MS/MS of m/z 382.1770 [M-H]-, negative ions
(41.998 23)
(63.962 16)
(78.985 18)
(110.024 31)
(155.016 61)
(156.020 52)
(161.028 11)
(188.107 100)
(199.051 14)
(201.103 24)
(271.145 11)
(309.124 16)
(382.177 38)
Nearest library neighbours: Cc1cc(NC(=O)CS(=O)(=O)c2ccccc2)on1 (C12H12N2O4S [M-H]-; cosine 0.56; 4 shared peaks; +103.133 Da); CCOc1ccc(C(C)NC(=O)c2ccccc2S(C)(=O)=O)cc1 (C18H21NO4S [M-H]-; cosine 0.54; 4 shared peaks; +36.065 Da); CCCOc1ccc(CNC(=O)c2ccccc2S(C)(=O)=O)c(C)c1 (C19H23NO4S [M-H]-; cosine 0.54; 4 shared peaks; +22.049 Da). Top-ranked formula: C21H25N3O4. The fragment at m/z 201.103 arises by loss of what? C9H11NO3. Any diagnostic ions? 41.998 = cyanate. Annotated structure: CCCC(=O)Nc1ccc2c(c1)CN(C(=O)c1ccco1)C(C(=O)N(C)C)C2. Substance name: 7-BUTANAMIDO-2-(FURAN-2-CARBONYL)-N,N-DIMETHYL-1,2,3,4-TETRAHYDROISOQUINOLINE-3-CARBOXAMIDE. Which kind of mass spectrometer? Orbitrap ID-X. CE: NCE 45%.
